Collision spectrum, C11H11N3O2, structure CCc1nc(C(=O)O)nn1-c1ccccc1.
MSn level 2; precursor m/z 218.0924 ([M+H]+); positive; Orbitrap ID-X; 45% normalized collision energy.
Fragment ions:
small peaks [below 5%]: 132.081 | mid-size peaks [5-30%]: 95.049, 89.038, 77.038 [C6H5+], 65.038, 90.033, 105.044, 145.039 | big peaks [above 30% of base peak]: 117.044, 218.092 [C11H12N3O2+]
